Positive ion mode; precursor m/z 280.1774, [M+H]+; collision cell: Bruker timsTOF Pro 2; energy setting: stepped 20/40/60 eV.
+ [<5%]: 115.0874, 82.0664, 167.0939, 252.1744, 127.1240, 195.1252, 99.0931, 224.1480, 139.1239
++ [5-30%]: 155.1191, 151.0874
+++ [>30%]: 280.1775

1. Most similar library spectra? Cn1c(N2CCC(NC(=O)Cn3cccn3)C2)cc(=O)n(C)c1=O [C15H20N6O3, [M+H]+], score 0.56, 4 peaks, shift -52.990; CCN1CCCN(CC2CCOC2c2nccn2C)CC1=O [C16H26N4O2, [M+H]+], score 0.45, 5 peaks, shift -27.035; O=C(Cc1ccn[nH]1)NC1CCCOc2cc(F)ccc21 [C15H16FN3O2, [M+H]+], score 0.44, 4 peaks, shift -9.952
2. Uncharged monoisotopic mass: 279.1695
3. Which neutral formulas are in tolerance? C13H21N5O2 (+2.1 ppm), C11H26N3O3P (-3.8 ppm), C13H29NOS2 (+3.8 ppm), C12H25NO6 (+6.9 ppm); 8 CHNOPSFCl formulas within 10 ppm
4. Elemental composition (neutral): C13H21N5O2
5. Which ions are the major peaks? 155.1191 C8H15N2O+, 151.0874 C8H11N2O+, 115.0874 C5H11N2O+
6. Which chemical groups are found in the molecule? amide, lactam, piperazine
7. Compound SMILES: CCC1C(=O)N(CC)CCN1C(=O)c1cnnn1CC
